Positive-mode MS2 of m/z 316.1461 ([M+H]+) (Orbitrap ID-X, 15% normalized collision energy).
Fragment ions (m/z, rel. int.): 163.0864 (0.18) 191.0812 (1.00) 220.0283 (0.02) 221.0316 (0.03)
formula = C17H18FN3O2
fragments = 191.0812 C10H11N2O2+, 163.0864 C9H11N2O+
smiles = Cc1ccc(F)cc1NC(=O)C(C)n1nc2c(cc1=O)CCC2
